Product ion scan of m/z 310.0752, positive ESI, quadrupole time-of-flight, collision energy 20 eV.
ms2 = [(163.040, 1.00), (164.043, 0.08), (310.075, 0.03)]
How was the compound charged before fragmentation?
[M+H]+
MONOISOTOPIC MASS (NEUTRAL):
309.0671
Which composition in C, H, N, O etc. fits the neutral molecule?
C14H15NO5S
Moieties:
carboxylic acid; amide; thioether; benzene ring
What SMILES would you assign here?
O=C(NC1(C(=O)O)CCSC1)c1cccc2c1OCCO2
Which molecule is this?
3-(2,3-dihydro-1,4-benzodioxine-5-amido)thiolane-3-carboxylic acid
